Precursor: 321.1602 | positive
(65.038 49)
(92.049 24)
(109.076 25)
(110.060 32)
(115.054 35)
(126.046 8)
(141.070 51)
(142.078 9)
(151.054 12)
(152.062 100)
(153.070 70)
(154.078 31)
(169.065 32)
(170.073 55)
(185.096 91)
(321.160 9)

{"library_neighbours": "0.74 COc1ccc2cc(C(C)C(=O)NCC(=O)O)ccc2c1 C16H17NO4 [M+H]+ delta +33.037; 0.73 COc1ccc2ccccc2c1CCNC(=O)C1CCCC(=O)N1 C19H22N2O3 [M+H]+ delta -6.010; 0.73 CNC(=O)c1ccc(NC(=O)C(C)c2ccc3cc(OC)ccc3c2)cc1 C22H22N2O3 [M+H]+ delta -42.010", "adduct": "[M+H]+", "candidate_formulas": "C20H20N2O2 (+1.4 ppm), C15H23F3N2S (-1.5 ppm), C10H18F2N8O2 (+2.6 ppm); 19 CHNOPSFCl formulas within 5 ppm", "formula": "C20H20N2O2", "precursor_ion": "C20H21N2O2+", "smiles": "COc1ccc2cc(C(C)C(=O)NCc3ccccn3)ccc2c1", "instrument": "Orbitrap ID-X, MSn scans merged into one pseudo-MS2", "collision_energy": "merged NCE 20/30/40/60"}
